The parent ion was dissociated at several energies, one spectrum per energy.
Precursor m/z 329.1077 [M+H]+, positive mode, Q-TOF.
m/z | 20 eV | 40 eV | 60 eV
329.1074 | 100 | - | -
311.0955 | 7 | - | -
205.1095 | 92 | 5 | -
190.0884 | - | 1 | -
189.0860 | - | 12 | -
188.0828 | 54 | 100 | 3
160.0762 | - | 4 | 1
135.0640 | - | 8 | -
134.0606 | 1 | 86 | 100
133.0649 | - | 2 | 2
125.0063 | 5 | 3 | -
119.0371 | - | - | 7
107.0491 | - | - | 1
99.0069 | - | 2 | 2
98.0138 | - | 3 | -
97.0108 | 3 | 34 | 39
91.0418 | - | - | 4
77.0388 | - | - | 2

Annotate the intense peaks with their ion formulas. 205.1095 C10H13N4O+, 188.0828 C10H10N3O+, 97.0108 C5H5S+. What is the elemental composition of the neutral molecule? C16H16N4O2S. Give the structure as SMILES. COc1ccc(-c2nc(CNC(=O)Cc3cccs3)n[nH]2)cc1.
